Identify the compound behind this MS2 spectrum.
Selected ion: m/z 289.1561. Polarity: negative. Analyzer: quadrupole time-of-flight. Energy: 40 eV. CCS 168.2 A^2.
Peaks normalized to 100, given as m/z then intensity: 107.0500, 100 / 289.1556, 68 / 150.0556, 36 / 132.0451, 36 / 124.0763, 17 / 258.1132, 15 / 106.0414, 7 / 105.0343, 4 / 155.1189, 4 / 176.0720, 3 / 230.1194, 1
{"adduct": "[M-H]-", "formula": "C16H22N2O3", "groups": "amide, phenol, benzene ring", "smiles": "CNC(=O)C1CCC(NC(=O)c2cccc(C)c2O)CC1"}
